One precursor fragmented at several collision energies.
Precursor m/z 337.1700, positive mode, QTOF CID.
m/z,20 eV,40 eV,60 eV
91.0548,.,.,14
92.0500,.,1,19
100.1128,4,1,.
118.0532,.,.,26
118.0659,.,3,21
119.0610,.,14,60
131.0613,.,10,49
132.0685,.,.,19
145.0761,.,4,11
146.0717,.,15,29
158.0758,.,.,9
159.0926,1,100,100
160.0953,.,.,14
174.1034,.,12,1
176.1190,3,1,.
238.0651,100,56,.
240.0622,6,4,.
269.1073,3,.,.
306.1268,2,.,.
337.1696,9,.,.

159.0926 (C10H11N2+) becomes the base peak at high energy, while 238.0651 (C10H12N3O2S+) holds that role at low energy.
- Ion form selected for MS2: [M+H]+
- Molecular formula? C16H24N4O2S
- Compound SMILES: CCn1c(CNS(=O)(=O)N(C)C(C)C2CC2)nc2ccccc21
